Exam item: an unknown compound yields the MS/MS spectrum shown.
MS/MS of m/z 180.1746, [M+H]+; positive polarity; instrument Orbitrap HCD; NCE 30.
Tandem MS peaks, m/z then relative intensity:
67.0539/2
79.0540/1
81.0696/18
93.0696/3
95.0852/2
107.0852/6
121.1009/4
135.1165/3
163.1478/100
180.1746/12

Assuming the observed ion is [M+H]+, M is 180.1746 - 1.0073 = 179.1673 Da.
C12H21N is the only composition matching at 5 ppm (delta -0.4 ppm, RDBE 3).
What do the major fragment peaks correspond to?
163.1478 C12H19+, loss of ammonia (H3N)
135.1165 C10H15+, loss of C2H7N
121.1009 C9H13+, loss of C3H9N
107.0852 C8H11+, loss of C4H11N
81.0696 C6H9+, loss of C6H13N
Proposed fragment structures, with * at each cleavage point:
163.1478 *C(C)C12CC3CC(CC(C3)C1)C2
135.1165 *C12CC3CC(CC(C3)C1)C2
Compound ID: rimantadine; molecular formula C12H21N; SMILES CC(N)C12CC3CC(CC(C3)C1)C2
Q: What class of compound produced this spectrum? Amines
